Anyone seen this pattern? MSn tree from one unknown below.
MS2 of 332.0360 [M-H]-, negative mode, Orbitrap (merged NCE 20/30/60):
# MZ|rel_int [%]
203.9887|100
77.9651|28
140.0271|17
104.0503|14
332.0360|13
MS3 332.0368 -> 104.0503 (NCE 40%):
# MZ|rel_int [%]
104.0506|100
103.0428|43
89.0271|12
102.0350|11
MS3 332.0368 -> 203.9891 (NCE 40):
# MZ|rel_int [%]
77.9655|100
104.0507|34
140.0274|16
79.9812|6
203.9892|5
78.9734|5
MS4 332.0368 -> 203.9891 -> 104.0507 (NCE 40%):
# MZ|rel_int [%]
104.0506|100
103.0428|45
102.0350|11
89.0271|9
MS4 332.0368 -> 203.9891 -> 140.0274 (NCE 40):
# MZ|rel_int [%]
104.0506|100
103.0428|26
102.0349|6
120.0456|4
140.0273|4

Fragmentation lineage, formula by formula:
C13H15ClNO5S- -(C6H8O3)-> C7H7ClNO2S-
Elemental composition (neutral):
C13H16ClNO5S
Can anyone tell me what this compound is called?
2-[3-(2-chloro-5-methylbenzenesulfonamido)oxolan-3-yl]acetic acid
Structure, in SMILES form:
Cc1ccc(Cl)c(S(=O)(=O)NC2(CC(=O)O)CCOC2)c1
